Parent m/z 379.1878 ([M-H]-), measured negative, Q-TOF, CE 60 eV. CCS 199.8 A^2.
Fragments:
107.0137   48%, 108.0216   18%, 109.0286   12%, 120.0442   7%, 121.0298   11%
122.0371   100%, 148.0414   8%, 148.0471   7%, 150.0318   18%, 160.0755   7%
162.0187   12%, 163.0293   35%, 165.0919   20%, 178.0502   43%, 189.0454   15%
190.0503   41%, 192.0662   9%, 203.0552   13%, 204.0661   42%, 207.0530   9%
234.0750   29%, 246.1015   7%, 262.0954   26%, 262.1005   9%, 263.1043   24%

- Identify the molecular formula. C19H28N2O6
- Tentative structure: COc1cc(C(=O)N2CCOC(CN(C)CC(=O)O)C2)ccc1OC(C)C
